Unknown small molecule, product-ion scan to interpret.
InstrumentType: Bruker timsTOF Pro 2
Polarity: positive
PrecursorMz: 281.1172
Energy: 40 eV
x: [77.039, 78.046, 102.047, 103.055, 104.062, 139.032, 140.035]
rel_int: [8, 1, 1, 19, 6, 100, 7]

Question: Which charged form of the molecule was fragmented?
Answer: [M+H]+
Question: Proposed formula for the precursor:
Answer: C13H18ClN4O+
Question: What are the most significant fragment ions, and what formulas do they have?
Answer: 139.032 C8H8Cl+; 103.055 C8H7+; 77.039 C6H5+
Question: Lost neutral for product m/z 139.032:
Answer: C5H10N4O
Question: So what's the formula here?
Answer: C13H17ClN4O
Question: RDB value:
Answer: 7
Question: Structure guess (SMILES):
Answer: Cc1ccc(CNCc2nc(N(C)C)no2)cc1Cl
